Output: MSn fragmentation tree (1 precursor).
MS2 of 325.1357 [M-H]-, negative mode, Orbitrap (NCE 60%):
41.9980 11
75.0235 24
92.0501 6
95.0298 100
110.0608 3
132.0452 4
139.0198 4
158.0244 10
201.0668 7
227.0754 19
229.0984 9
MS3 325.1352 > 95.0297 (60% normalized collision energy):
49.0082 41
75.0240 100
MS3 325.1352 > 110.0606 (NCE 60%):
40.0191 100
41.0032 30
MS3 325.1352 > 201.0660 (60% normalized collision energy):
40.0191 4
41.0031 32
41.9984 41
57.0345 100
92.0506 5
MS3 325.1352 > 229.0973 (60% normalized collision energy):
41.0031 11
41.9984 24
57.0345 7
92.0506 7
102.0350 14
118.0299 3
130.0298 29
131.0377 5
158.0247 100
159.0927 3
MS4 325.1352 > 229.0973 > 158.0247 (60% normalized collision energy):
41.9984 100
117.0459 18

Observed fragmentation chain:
C19H18FN2O2- -(C13H14N2O2)-> C6H4F-
C19H18FN2O2- -(C13H10FNO)-> C6H8NO-
C19H18FN2O2- -(C8H9F)-> C11H9N2O2-
C19H18FN2O2- -(C6H5F)-> C13H13N2O2- -(C4H9N)-> C9H4NO2-
Formula: C19H19FN2O2
Smiles: O=C(Nc1ccc(CC(=O)N2CCCC2)cc1)c1cccc(F)c1
